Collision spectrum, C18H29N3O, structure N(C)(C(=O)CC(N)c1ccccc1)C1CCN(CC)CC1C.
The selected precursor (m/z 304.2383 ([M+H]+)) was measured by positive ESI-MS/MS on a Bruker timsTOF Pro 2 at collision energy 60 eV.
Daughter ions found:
{77.039, 34} [C6H5+]
{79.054, 68} [C6H7+]
{82.066, 40} [C5H8N+]
{96.081, 36} [C6H10N+]
{98.097, 100} [C6H12N+]
{106.066, 91} [C7H8N+]
{124.112, 76} [C8H14N+]
{126.128, 83} [C8H16N+]
Collision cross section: 171.4
